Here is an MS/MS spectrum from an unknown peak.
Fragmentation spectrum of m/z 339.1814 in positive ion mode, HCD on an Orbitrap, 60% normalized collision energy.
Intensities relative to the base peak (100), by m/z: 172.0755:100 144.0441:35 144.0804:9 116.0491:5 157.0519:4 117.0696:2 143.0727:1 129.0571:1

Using [M+H]+, the arithmetic 339.1814 - 1.0073 gives 338.1741 Da for M.
Q: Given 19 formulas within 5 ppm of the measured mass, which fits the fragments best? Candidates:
C19H22N4O2 -0.5 ppm, 100%
C9H20F2N10O2 +0.7 ppm, 73%
C14H23ClN8 +2.1 ppm, 78%
C16H23FN4O3 -3.8 ppm, 100%
C12H19FN10O +4.1 ppm, 100%
Candidate C19H22N4O2 preferred (-0.5 ppm, RDBE 11); candidates such as C16H23FN4O3 achieve the same coverage only with more heteroatom kinds.
Formulas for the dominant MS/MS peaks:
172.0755 C11H10NO+, loss of C8H13N3O
144.0804 C10H10N+, loss of C9H13N3O2
144.0441 C9H6NO+, loss of C10H17N3O
116.0491 C8H6N+, loss of C11H17N3O2
Q: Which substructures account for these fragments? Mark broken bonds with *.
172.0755 *C(=O)c1cn(CC)c2ccccc12
144.0804 *c1cn(CC)c2ccccc12
144.0441 *C(=O)c1cn(*)c2ccccc12
116.0491 *c1cn(*)c2ccccc12
Answer: C19H22N4O2, CCn1cc(C(=O)N2CCCC(c3nc(C)no3)C2)c2ccccc21
